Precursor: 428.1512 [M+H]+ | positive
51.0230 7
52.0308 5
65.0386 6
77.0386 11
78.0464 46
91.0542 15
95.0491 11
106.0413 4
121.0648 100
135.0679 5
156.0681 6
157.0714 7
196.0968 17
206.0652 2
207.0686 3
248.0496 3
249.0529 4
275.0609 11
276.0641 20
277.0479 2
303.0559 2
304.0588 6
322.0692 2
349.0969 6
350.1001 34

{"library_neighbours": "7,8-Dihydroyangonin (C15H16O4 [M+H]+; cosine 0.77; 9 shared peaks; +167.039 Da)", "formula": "C23H25NO5S", "fragments": "196.0968 C10H14NO3+; 121.0648 C8H9O+; 78.0464 C6H6+", "rdbe": "12", "smiles": "COc1ccc(CN(C(=O)Cc2cccs2)c2cc(OC)c(OC)c(OC)c2)cc1", "name": "VII-31", "instrument": "Orbitrap ID-X, MSn scans merged into one pseudo-MS2", "collision_energy": "stepped or merged NCE 15/20/40/60"}
